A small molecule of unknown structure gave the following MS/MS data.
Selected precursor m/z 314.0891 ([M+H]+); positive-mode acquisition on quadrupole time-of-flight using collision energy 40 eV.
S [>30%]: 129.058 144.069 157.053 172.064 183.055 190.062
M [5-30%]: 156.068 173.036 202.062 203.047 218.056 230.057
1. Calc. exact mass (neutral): 313.0811
2. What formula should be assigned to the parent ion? C14H12N5O4+
3. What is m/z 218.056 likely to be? C10H8N3O3+
4. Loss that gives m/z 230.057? C3H4N2O
5. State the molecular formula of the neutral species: C14H11N5O4
6. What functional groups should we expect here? nitro; benzene ring
7. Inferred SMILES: c1(-c2ccc(=O)n(Cc3noc(C)n3)n2)cccc([N+](=O)[O-])c1
8. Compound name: 2-[(5-methyl-1,2,4-oxadiazol-3-yl)methyl]-6-(3-nitrophenyl)-2,3-dihydropyridazin-3-one
